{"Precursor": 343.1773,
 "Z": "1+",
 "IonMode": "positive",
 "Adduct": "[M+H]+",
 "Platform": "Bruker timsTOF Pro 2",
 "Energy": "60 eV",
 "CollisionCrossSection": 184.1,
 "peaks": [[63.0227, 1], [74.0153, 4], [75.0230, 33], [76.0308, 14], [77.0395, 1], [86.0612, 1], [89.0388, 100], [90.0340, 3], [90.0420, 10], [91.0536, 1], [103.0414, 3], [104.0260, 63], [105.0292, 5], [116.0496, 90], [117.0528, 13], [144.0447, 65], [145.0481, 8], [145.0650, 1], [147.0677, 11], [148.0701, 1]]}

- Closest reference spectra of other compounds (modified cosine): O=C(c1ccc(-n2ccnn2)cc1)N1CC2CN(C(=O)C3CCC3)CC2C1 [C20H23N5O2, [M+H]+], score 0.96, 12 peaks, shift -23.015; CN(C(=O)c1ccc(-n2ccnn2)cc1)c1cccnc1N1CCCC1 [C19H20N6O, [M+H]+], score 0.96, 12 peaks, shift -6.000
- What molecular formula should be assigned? C18H22N4O3
- What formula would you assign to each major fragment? 144.0447 C9H6NO+; 116.0496 C8H6N+; 103.0414 C7H5N+; 90.0340 C6H4N+; 89.0388 C7H5+; 76.0308 C6H4+; 75.0230 C6H3+; 74.0153 C6H2+
- Calculate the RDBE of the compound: 10
- In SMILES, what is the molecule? O=C(c1ccc(-n2ccnn2)cc1)N1CCOCC1C1CCCC1O
